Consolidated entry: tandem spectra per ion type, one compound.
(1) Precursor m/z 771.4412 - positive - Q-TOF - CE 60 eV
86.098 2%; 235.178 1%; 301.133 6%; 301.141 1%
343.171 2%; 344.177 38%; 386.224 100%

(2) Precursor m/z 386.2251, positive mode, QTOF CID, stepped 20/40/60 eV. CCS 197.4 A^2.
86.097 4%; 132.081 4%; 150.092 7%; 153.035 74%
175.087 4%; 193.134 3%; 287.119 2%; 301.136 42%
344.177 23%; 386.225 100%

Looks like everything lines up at 385.2170 from 771.4412 as [2M+H]+; 385.2178 from 386.2251 as [M+H]+ neutral.
{"formula": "C22H28FN3O2", "fragments": "from the [2M+H]+ precursor, 386.224 C22H29FN3O2+, 344.177 C19H23FN3O2+", "smiles": "COc1ccc(C(=O)Nc2cc(C)cc(N3CCN(C(C)C)CC3)c2)c(F)c1"}
